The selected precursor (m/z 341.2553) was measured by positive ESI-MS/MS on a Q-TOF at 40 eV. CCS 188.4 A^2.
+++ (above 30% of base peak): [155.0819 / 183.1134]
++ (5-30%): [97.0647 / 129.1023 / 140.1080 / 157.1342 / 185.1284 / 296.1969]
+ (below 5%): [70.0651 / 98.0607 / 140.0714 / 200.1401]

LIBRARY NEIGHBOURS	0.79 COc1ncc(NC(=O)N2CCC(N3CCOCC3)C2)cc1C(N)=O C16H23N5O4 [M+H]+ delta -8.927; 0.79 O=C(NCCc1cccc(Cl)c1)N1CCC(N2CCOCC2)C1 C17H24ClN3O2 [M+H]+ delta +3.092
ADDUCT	[M+H]+
NEUTRAL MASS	340.2474
FORMULA	C17H32N4O3
DIAGNOSTIC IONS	70.0651 = pyrrolinium (proline/pyrrolidine immonium)
GROUPS	tertiary amine; urea; morpholine; pyrrolidine
SMILES	CN(C)C1(CNC(=O)N2CCC(N3CCOCC3)C2)CCOCC1
